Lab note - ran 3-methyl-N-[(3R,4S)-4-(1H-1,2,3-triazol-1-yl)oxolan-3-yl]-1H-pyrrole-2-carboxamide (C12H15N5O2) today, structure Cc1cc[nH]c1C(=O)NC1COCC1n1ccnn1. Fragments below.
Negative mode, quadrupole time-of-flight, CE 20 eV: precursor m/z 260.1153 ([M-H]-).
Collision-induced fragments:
68.026 317 C2H2N3-
80.051 32 C5H6N-
95.061 53 C5H7N2-
125.071 251 C6H9N2O-
161.072 234 C9H9N2O-
162.043 69
163.087 53 C9H11N2O-
191.083 999 C10H11N2O2-
202.099 32
230.104 36 C11H12N5O-
260.116 285 C12H14N5O2-
Collision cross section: 158.5
